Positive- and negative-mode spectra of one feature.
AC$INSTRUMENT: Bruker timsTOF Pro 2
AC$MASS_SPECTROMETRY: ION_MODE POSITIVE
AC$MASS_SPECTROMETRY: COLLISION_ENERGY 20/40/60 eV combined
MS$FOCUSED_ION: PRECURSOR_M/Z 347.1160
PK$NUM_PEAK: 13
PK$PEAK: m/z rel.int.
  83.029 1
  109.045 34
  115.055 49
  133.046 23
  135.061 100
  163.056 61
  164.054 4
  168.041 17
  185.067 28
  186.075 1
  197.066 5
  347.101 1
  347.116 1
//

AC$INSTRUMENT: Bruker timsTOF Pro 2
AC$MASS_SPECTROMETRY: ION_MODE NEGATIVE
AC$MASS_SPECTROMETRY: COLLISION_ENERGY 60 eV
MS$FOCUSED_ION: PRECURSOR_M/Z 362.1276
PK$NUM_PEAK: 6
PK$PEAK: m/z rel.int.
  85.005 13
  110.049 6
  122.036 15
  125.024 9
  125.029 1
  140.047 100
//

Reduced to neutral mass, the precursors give 363.1353 from 347.1160 as [M+H-NH3]+; 363.1349 from 362.1276 as [M-H]-.
Formula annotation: C16H18FN5O4. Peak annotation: from the [M+H-NH3]+ precursor, 185.067 C6H9N4O3+, 163.056 C10H8FO+, 135.061 C9H8F+, 133.046 C9H6F+, 109.045 C7H6F+. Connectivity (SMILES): CCc1[nH]nc(C(=O)NCC(Cc2ccc(F)cc2)C(N)=O)c1[N+](=O)[O-].
